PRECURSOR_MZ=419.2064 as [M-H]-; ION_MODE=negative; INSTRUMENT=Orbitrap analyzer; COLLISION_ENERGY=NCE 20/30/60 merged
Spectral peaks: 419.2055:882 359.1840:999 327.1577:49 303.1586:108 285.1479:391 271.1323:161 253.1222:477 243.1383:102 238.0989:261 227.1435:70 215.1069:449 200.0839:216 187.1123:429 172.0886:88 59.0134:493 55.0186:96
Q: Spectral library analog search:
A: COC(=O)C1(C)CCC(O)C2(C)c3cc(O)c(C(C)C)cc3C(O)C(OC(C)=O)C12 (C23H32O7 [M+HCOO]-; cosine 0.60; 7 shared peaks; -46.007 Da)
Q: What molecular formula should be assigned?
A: C23H32O7
Q: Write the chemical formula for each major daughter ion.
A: 359.1840 C21H27O5-; 285.1479 C18H21O3-; 253.1222 C17H17O2-; 238.0989 C16H14O2-; 215.1069 C14H15O2-; 200.0839 C13H12O2-; 187.1123 C13H15O-; 59.0134 C2H3O2-
Q: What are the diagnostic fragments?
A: 59.0134 = acetate or sugar cross-ring ion
Q: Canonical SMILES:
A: COC(=O)C1(C)CCC(O)C2(C)c3c(O)cc(C(C)C)cc3C(O)C(OC(C)=O)C12
